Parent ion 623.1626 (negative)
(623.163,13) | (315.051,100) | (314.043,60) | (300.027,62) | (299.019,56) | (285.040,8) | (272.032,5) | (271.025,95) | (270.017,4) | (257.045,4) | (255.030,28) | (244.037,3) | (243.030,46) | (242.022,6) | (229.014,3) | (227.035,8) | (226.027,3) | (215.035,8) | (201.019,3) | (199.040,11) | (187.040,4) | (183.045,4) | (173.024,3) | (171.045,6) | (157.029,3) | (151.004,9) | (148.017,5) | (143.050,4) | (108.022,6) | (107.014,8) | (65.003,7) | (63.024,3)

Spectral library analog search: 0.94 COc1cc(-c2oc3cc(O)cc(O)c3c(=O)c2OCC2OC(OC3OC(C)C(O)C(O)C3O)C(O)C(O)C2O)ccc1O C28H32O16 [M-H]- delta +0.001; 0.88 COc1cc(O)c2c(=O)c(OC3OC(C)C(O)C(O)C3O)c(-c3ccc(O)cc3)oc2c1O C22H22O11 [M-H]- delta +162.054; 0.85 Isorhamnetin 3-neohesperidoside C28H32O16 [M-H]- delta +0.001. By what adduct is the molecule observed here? [M-H]-. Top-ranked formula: C28H32O16. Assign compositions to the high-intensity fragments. 315.051 C16H11O7-; 314.043 C16H10O7-; 300.027 C15H8O7-; 299.019 C15H7O7-; 285.040 C15H9O6-; 271.025 C14H7O6-; 255.030 C14H7O5-; 151.004 C7H3O4-. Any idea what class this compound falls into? Phenylpropanoids and polyketides > Flavonoids > Flavonoid glycosides. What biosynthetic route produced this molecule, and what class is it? Shikimates and Phenylpropanoids > Flavonoids. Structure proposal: COc1cc(-c2oc3cc(O)cc(O)c3c(=O)c2OC2OC(COC3OC(C)C(O)C(O)C3O)C(O)C(O)C2O)ccc1O. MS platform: Orbitrap ID-X, MSn scans merged into one pseudo-MS2. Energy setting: stepped or merged NCE 20/40/45/60.
